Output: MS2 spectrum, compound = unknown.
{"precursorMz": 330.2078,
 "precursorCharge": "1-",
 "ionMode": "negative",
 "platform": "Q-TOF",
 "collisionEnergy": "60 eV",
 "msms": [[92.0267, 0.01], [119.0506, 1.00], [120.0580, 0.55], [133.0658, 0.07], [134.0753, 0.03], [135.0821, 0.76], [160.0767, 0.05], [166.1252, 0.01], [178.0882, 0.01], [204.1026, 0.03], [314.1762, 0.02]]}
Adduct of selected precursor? [M-H]-
Elemental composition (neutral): C20H29NO3
Write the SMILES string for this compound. CC(C)c1ccc(C(=O)N2CCCC2C2CCCCC2O)c(O)c1
